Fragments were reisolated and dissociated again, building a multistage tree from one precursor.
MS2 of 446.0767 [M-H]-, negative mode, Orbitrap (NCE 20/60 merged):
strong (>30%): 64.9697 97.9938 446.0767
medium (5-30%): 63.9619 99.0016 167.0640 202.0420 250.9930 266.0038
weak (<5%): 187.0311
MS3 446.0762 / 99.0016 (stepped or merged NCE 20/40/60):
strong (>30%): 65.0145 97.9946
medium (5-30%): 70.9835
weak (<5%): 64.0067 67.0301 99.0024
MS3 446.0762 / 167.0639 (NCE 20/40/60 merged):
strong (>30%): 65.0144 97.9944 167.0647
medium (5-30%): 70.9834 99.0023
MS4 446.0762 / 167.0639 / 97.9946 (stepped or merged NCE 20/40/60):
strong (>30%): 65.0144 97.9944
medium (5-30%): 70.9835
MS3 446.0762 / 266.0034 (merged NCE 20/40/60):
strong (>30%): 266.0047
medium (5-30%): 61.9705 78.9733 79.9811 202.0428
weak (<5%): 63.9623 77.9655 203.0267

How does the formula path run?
C21H21ClN3O2S2-, minus C18H18ClNO2S gives C3H3N2S-
Which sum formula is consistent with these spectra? C21H22ClN3O2S2. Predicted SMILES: O=S(=O)(NCC1CCCN(c2nccs2)C1)c1cccc(-c2ccc(Cl)cc2)c1.
